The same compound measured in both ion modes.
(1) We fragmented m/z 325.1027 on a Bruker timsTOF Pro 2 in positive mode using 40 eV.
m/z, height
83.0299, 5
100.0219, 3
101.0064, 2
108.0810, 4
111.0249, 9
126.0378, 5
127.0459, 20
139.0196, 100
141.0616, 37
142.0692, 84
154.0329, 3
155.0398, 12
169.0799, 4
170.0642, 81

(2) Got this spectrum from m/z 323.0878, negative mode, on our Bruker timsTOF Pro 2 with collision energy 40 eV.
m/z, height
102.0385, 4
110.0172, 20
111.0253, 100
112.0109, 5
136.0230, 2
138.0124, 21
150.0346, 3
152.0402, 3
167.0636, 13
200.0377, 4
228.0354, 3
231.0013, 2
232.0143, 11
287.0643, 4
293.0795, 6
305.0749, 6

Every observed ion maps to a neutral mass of 324.0954 from 325.1027 as [M+H]+, 324.0951 from 323.0878 as [M-H]-.
Q: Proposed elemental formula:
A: C15H17FN2O3S
Q: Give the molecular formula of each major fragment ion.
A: from the [M-H]- precursor, 305.0749 C15H14FN2O2S-, 287.0643 C15H12FN2OS-, 138.0124 C7H3FO2-, 111.0253 C6H4FO-, 110.0172 C6H3FO-
Q: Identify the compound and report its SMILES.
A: CC(C)c1nc(C(CO)NC(=O)c2ccc(O)c(F)c2)cs1
Q: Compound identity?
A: 3-fluoro-4-hydroxy-N-{2-hydroxy-1-[2-(propan-2-yl)-1,3-thiazol-4-yl]ethyl}benzamide
